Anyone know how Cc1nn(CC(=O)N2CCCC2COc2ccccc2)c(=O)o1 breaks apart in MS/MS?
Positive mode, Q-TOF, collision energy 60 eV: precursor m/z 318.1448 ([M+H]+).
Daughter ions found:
strong [30-100%]: m/z 84.081 112.076
medium [5-30%]: m/z 68.051 77.040 82.066 91.054 96.081 97.040 105.071 124.064 137.071 139.087
Collision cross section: 170.4
